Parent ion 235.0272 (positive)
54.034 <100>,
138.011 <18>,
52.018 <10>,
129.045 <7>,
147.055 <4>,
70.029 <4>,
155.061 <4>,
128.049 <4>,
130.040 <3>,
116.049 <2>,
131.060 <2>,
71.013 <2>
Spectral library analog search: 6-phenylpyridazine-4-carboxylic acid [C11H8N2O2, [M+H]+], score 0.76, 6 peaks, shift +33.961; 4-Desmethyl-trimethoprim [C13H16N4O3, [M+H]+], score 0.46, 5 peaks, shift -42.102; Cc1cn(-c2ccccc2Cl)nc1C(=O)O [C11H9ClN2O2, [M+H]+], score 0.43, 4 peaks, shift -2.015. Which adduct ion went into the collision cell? [M+H]+. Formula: C11H7ClN2O2. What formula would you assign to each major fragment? 155.061 C10H7N2+. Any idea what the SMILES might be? O=C(O)c1cnc(-c2ccccc2Cl)nc1. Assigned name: 2-(2-CHLOROPHENYL)PYRIMIDINE-5-CARBOXYLIC ACID. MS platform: Orbitrap ID-X. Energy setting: 60% (normalized).
